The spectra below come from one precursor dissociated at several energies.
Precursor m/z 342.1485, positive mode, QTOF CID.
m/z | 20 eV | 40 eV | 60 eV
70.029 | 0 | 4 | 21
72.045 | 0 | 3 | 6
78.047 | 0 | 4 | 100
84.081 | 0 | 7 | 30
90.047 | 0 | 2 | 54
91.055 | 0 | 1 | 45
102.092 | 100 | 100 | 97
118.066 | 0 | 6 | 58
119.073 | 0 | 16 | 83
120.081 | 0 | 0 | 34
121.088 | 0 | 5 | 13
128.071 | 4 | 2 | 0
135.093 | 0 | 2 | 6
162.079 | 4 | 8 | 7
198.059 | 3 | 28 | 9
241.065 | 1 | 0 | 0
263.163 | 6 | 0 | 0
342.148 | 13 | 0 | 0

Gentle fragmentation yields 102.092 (C5H12NO+) as the main ion, while stronger fragmentation makes 78.047 (C6H6+) the main ion.
{"adduct": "[M+H]+", "fragments": "198.059 C9H12NO2S+; 121.088 C8H11N+; 120.081 C8H10N+; 119.073 C8H9N+; 118.066 C8H8N+; 102.092 C5H12NO+; 91.055 C7H7+; 90.047 C7H6+", "formula": "C15H23N3O4S", "smiles": "CC1COCCN1C(=O)NCc1cccc(N(C)S(C)(=O)=O)c1"}
